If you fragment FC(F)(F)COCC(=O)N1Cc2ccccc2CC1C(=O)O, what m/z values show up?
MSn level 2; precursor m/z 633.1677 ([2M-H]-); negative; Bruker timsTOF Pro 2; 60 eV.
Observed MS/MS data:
316.0797 48 C14H13F3NO4-
252.0849 27
214.0679 32
212.0724 59
190.0667 100
186.0565 30 C11H8NO2-
184.0764 52 C12H10NO-
182.0621 19
176.0725 59
174.0919 18 C11H12NO-
160.0772 34 C10H10NO-
142.0647 17 C10H8N-
132.0821 22 C9H10N-
130.0658 37 C9H8N-
78.9996 56 C2HF2O-
